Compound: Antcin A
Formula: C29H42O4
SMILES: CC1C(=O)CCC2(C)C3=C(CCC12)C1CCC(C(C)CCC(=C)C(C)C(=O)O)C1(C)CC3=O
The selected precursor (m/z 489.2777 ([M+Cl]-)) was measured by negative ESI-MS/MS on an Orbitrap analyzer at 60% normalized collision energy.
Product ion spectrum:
283.1104; 82 / 393.2788; 83 / 409.3125; 100
